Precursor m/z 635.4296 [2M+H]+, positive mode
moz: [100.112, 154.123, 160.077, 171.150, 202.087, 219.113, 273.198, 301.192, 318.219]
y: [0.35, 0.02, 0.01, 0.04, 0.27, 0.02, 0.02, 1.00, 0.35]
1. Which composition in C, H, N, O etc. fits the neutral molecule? C18H27N3O2
2. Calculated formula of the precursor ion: C36H55N6O4+
3. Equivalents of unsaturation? 7
4. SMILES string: O=C(NCCC(=O)N1CCCC(C)C1)C(C)(N)c1ccccc1
5. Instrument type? Bruker timsTOF Pro 2
6. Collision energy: 40 eV
7. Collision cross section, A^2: 260.7
